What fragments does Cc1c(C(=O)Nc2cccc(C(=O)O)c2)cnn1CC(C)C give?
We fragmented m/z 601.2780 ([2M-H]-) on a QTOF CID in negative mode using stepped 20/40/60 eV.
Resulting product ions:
**s (30-100%)** 300.1350 [C16H18N3O3-]
**m (5-30%)** 200.0823 [C11H10N3O-]	137.1081 [C8H13N2-]	256.1454 [C15H18N3O-]
**w (0-5%)** 81.0443 [C4H5N2-]
CCS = 266.8
